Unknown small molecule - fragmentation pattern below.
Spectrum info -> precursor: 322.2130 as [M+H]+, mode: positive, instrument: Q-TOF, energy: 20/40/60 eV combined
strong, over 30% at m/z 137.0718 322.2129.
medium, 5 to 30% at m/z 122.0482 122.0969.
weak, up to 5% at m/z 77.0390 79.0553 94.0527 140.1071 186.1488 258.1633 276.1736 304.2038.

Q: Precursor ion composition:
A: C17H28N3O3+
Q: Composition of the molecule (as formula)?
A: C17H27N3O3
Q: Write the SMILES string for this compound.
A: CCOC1CC(O)C12CCN(C(=O)c1cc(C(C)C)[nH]n1)CC2
Q: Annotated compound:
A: 3-ethoxy-7-[5-(propan-2-yl)-1H-pyrazole-3-carbonyl]-7-azaspiro[3.5]nonan-1-ol
